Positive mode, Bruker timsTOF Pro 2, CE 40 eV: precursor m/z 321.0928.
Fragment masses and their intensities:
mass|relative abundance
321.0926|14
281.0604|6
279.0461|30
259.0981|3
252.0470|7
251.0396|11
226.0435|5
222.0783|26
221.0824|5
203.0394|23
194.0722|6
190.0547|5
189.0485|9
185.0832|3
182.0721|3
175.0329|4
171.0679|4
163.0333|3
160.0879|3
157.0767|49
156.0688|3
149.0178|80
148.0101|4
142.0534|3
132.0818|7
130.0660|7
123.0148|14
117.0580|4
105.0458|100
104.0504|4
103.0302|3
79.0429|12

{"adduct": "[M+H]+", "formula": "C16H12N6S", "smiles": "N#Cc1ccc(Sc2nnc(-c3ccncc3)n2C2CC2)nc1", "name": "6-{[4-cyclopropyl-5-(pyridin-4-yl)-4H-1,2,4-triazol-3-yl]sulfanyl}pyridine-3-carbonitrile"}
